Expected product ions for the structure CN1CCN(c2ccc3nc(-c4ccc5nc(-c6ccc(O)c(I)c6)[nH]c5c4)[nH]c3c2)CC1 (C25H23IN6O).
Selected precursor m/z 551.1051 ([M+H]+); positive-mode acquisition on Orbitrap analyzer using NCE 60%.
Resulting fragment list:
# High, >30%
58.065, 70.065, 72.081, 98.096, 131.060, 133.076, 337.133, 339.149, 396.207
# Mid, 5-30%
56.050, 106.065, 159.092, 311.118, 367.144, 424.204, 480.031, 494.048, 551.109
